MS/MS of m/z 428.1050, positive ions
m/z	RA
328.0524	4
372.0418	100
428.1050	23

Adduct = [M+H]+
Neutral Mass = 427.0978
Formula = C18H20Cl2FN5O2
Rdbe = 10
Smiles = CC(C)(C)OC(=O)N1C2CCC1CN(c1nc(Cl)nc3c(F)c(Cl)ncc13)C2
Name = TERT-BUTYL 3-(2,7-DICHLORO-8-FLUOROPYRIDO[4,3-D]PYRIMIDIN-4-YL)-3,8-DIAZABICYCLO[3.2.1]OCTANE-8-CARBOXYLATE
Instrument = Orbitrap ID-X
Collision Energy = 20% (normalized)
